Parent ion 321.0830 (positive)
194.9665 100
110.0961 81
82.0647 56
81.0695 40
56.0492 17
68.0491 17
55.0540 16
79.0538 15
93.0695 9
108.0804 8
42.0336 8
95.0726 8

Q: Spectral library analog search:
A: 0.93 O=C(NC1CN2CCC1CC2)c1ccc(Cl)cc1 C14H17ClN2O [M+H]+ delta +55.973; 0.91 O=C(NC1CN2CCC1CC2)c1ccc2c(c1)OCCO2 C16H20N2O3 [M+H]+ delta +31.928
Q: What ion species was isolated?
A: [M+H]+
Q: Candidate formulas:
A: C13H12N4O6 (+0.1 ppm), C9H17FO11 (+0.7 ppm), C19H10F2N2O (-1.2 ppm), C16H17ClN2OS (+2.2 ppm), C13H15ClF6 (-2.9 ppm); 40 CHNOPSFCl formulas within 5 ppm
Q: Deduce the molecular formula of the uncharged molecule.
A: C16H17ClN2OS
Q: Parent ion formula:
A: C16H18ClN2OS+
Q: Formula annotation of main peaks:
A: 194.9665 C9H4ClOS+, 110.0961 C7H12N+, 82.0647 C5H8N+
Q: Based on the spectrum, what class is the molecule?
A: 1-benzothiophenes
Q: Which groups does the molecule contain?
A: amide; tertiary amine; benzene ring; piperidine; thiophene; aryl chloride
Q: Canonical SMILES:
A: O=C(NC1CN2CCC1CC2)c1cc2cccc(Cl)c2s1
Q: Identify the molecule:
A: Encenicline
Q: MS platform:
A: Orbitrap ID-X
Q: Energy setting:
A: NCE 60%
